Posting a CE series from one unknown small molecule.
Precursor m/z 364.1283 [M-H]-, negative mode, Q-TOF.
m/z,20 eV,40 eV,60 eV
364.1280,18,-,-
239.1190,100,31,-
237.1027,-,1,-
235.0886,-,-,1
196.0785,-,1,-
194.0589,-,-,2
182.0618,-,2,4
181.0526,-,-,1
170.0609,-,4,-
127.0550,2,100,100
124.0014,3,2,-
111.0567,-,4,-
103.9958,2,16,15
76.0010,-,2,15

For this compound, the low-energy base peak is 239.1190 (C15H15N2O-) and the high-energy base peak is 127.0550 (C10H7-).
{"fragments": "239.1190 C15H15N2O-; 127.0550 C10H7-; 103.9958 C3F2NO-; 76.0010 C2F2N-", "formula": "C18H18F3N3O2", "smiles": "O=C(NCC(F)(F)F)N1CCN(C(=O)c2cccc3ccccc23)CC1"}
